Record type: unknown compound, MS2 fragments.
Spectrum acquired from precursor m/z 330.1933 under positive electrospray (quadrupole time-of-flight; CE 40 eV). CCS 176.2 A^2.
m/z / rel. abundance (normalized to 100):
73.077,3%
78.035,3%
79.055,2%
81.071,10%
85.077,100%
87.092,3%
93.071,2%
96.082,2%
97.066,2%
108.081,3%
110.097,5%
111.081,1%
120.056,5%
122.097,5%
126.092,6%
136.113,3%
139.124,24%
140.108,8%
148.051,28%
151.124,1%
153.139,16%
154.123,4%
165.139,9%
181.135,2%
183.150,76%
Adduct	[M+H]+
Formula	C17H23N5O2
Smiles	c1ccc(-c2noc(CN3CCNCCC34CCOCC4)n2)nc1
Name	7-{[3-(pyridin-2-yl)-1,2,4-oxadiazol-5-yl]methyl}-3-oxa-7,10-diazaspiro[5.6]dodecane
